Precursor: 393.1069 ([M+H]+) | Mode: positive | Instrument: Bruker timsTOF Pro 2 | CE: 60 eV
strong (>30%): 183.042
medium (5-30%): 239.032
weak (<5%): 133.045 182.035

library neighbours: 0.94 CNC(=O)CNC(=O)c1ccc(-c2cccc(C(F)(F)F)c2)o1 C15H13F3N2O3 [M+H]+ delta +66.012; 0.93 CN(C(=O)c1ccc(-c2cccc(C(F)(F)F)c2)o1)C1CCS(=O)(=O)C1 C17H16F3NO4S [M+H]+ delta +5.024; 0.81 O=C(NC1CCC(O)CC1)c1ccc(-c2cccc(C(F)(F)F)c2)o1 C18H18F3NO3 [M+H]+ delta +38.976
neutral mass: 392.0984
candidate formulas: C19H15F3N2O4 (+3.1 ppm), C14H24ClF3N2OS2 (+6.5 ppm), C14H14ClFN10O (-7.2 ppm); 189 CHNOPSFCl formulas within 10 ppm
formula: C19H15F3N2O4
groups: amide; imide; benzene ring; furan; trifluoromethyl
smiles: O=C1CC(N(C(=O)c2ccc(-c3cccc(C(F)(F)F)c3)o2)C2CC2)C(=O)N1
